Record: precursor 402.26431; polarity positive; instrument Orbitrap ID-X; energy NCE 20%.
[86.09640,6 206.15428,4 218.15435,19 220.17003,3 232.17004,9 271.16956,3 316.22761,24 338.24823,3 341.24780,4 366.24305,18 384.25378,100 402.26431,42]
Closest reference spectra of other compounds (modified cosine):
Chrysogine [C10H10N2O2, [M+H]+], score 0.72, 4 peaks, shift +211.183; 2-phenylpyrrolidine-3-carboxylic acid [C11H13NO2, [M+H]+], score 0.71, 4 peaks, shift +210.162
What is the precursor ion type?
[M+H]+
Molecular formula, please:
C24H35NO4
Main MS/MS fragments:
384.25378 C24H34NO3+, 366.24305 C24H32NO2+, 341.24780 C23H33O2+, 316.22761 C20H30NO2+, 86.09640 C5H12N+
From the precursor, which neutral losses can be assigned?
H2O (water) to 384.25378, H4O2 (two waters) to 366.24305
Ontology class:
Organoheterocyclic compounds > Isoindoles and derivatives > Isoindolines
Which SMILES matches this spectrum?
CC1=CC2C=C(C)C(C)C3C(CC(C)C)NC(=O)C23OC(=O)C=CCC(O)CC1
